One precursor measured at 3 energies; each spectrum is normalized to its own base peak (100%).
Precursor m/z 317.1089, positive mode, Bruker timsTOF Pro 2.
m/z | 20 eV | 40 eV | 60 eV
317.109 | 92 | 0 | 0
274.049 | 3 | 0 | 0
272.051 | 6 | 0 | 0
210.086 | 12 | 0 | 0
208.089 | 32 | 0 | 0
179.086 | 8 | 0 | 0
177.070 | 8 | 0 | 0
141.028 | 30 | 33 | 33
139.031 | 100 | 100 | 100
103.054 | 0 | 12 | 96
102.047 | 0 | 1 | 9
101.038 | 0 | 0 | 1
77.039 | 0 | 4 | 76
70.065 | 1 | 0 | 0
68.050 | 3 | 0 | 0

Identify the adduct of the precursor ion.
[M+H]+
Major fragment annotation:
208.089 C12H15ClN+; 139.031 C8H8Cl+; 103.054 C8H7+; 77.039 C6H5+
State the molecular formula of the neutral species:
C14H21ClN2O2S
Proposed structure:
CCNS(=O)(=O)C1CCN(Cc2ccc(C)c(Cl)c2)C1
